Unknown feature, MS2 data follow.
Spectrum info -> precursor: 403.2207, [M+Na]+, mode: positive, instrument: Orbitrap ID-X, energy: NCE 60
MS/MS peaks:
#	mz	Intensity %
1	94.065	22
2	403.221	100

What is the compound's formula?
C20H32N2O5
Predicted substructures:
amide; pyrrolidine
What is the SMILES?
C1N(C(=O)COCC(=O)N2CC(C)(C)C3COCC32)C2COCC2C1(C)C
